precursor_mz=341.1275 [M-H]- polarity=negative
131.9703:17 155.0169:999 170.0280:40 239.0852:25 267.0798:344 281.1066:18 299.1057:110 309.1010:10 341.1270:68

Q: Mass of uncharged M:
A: 342.1362
Q: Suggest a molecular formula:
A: C14H22N4O4S
Q: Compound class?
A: Amino acids, peptides, and analogues
Q: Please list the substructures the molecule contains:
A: ester, methoxy, sulfonamide, guanidine, benzene ring
Q: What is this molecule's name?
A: Tame
Q: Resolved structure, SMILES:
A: COC(=O)C(CCCN=C(N)N)NS(=O)(=O)c1ccc(C)cc1
Q: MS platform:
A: Orbitrap ID-X
Q: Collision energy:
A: 20% (normalized)
